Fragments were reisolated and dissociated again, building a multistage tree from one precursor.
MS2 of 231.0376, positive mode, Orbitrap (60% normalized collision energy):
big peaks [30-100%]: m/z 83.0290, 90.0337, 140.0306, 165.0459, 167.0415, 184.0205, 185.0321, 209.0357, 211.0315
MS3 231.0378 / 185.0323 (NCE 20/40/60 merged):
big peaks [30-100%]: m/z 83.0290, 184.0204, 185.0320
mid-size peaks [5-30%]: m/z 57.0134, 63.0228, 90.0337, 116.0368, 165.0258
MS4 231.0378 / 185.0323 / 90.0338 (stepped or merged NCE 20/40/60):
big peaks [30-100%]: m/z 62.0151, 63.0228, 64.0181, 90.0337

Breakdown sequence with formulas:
C9H6F3N2O2+, minus CH2O2 gives C8H4F3N2+
adduct: [M+H]+
formula: C9H5F3N2O2
smiles: O=C(O)c1ccc2nc(C(F)(F)F)[nH]c2c1
